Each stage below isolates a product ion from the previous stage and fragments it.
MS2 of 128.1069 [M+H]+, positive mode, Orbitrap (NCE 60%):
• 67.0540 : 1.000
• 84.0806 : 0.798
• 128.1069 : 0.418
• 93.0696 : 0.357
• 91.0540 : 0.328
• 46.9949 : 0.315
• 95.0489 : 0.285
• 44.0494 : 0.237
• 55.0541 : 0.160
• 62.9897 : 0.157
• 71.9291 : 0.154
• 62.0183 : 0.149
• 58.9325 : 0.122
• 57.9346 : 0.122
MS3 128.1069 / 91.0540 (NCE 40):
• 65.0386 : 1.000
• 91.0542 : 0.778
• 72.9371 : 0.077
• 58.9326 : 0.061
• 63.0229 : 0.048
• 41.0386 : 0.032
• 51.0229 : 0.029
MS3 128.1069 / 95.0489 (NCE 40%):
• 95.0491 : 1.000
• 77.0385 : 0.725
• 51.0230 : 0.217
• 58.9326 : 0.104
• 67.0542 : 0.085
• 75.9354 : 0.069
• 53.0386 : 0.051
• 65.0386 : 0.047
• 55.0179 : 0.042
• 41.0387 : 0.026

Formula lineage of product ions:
C7H14NO+, minus H7NO gives C7H7+
C7H14NO+, minus CH7N gives C6H7O+
Formula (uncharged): C7H13NO. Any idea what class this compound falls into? Alkaloids and derivatives / Tropane alkaloids. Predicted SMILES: OC1CC2CCC(C1)N2. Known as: Nortropine.
